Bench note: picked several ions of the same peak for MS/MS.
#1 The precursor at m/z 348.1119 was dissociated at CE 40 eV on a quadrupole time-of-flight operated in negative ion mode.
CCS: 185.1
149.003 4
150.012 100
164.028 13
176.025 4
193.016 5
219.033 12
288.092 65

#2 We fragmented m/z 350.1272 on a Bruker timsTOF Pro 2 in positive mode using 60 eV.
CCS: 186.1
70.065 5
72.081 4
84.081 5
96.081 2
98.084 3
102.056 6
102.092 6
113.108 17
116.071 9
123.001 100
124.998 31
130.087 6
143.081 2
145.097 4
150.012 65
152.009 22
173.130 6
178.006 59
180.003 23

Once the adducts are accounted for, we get 349.1192 from 348.1119 as [M-H]-, 349.1199 from 350.1272 as [M+H]+.
{"formula": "C17H20ClN3O3", "fragments": "from the [M+H]+ precursor, 178.006 C9H5ClNO+, 150.012 C8H5ClN+, 116.071 C5H10NO2+, 113.108 C6H13N2+, 102.092 C5H12NO+", "name": "methyl 2-[4-(6-chloro-1H-indole-2-carbonyl)-1,4-diazepan-1-yl]acetate", "smiles": "COC(=O)CN1CCCN(C(=O)c2cc3ccc(Cl)cc3[nH]2)CC1"}
